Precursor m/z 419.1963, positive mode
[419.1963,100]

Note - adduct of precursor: [M+H]+. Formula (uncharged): C25H26N2O4. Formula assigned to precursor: C25H27N2O4+. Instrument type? Orbitrap ID-X. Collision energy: NCE 20.
